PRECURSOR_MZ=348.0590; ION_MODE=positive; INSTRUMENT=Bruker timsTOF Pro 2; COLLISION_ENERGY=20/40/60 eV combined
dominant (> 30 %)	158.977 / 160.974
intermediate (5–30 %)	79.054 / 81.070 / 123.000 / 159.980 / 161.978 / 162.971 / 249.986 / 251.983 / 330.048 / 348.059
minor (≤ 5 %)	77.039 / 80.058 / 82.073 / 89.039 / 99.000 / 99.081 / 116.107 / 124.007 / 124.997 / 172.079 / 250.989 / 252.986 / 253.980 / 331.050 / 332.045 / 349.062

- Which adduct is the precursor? [M+H]+
- Predicted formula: C15H19Cl2NO2S
- What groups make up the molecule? amide; alcohol; thioether; benzene ring; aryl chloride
- Please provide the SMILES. C(SCC(=O)NC1(CCO)CCC1)c1ccc(Cl)cc1Cl
